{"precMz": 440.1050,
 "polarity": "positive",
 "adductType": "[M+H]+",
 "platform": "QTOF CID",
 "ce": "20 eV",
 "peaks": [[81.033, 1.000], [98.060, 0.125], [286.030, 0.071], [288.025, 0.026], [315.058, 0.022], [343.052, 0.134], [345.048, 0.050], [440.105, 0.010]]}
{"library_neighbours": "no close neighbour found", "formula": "C19H22ClN3O5S", "precursor_ion": "C19H23ClN3O5S+", "fragments": "343.052 C14H16ClN2O4S+, 286.030 C12H13ClNO3S+, 98.060 C5H8NO+, 81.033 C5H5O+", "smiles": "O=C(CNC(=O)c1cc(S(=O)(=O)N2CCCCC2)ccc1Cl)NCc1ccco1"}
